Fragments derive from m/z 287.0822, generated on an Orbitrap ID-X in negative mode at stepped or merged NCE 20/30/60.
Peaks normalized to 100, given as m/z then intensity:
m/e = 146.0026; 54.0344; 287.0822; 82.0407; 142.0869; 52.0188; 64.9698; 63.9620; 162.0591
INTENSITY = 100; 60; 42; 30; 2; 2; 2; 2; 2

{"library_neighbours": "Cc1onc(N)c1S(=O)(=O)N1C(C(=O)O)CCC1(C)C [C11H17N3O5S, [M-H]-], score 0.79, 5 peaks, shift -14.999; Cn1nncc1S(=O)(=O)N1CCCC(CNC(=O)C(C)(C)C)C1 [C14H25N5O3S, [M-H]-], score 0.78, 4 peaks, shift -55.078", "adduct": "[M-H]-", "neutral_mass": "288.0892", "candidate_formulas": "C10H13F5N2O2 (-0.8 ppm), C10H16N4O4S (+0.9 ppm), C8H18F2N4OS2 (+1.6 ppm); 25 CHNOPSFCl formulas within 5 ppm", "formula": "C10H16N4O4S", "precursor_ion": "C10H15N4O4S-", "smiles": "Cn1nncc1S(=O)(=O)N1CCC(C)(C)C1C(=O)O"}
